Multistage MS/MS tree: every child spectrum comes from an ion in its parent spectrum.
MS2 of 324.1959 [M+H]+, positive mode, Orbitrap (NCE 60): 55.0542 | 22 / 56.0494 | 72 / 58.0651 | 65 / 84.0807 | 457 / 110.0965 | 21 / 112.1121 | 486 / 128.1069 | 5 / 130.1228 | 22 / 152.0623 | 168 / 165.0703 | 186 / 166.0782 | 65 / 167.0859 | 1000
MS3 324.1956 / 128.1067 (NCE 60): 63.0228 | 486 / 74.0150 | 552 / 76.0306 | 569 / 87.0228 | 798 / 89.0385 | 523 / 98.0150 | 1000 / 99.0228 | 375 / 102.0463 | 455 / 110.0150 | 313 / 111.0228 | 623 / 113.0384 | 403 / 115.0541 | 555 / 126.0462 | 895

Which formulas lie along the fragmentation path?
C21H26NO2+, minus C14H12O gives C7H14NO+
FORMULA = C21H25NO2
NAME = piperidolate
SMILES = CCN1CCCC(OC(=O)C(c2ccccc2)c2ccccc2)C1
